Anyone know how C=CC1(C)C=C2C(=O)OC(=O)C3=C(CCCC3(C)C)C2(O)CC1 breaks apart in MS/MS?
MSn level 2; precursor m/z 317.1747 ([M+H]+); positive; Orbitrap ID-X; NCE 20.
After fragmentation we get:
- 155.0855:58
- 225.0912:29
- 225.1641:34
- 227.1796:25
- 235.1484:21
- 239.1437:24
- 253.1588:999
- 255.1746:228
- 271.1696:402
- 281.1541:199
- 299.1648:590
- 317.1752:531
